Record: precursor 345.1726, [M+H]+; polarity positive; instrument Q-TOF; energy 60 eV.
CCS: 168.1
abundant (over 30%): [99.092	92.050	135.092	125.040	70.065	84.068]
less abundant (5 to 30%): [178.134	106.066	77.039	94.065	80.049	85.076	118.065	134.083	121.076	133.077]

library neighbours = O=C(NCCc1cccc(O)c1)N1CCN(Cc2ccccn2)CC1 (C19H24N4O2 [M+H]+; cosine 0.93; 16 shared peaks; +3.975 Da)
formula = C18H21FN4O2
diagnostic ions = 77.039 = phenyl
smiles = C(c1ccccn1)N1CCN(C(=O)NCc2ccc(O)c(F)c2)CC1
